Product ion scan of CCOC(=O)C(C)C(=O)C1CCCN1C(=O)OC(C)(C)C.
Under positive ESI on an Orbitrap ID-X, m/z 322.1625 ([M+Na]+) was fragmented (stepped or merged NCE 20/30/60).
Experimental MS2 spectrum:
strong [30-100%]: 266.100 / 222.110
medium [5-30%]: 322.163 / 176.068
weak [0-5%]: 153.052 / 92.047
